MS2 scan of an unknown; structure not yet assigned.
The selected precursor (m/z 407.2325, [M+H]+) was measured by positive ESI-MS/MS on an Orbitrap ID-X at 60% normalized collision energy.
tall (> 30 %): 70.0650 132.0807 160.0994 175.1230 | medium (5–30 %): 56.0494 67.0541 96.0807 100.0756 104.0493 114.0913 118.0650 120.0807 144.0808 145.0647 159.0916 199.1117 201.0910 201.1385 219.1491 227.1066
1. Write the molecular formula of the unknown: C25H30N2O3
2. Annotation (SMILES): c1(N2CCN(CC(O)COc3ccc4oc5c(c4c3)CCCC5)CC2)ccccc1
